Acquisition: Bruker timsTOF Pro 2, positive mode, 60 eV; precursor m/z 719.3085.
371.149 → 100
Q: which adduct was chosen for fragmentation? [2M+Na]+. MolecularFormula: C20H20N4O2.
